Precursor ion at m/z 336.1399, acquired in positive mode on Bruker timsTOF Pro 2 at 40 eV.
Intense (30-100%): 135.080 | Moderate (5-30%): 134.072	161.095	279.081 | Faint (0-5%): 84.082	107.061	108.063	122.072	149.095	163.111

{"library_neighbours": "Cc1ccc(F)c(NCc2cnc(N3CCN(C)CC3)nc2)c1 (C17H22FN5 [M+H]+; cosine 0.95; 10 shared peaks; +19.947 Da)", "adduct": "[M+H]+", "neutral_mass": "335.1313", "candidate_formulas": "C18H19F2NO3 (-2.0 ppm), C16H19ClFN5 (+3.9 ppm), C15H23ClFNO4 (+7.9 ppm), C11H22N5O5P (-9.6 ppm); 57 CHNOPSFCl formulas within 10 ppm", "formula": "C16H19ClFN5", "smiles": "CN1CCN(c2ncc(CNc3ccc(Cl)c(F)c3)cn2)CC1", "name": "4-chloro-3-fluoro-N-{[2-(4-methylpiperazin-1-yl)pyrimidin-5-yl]methyl}aniline"}
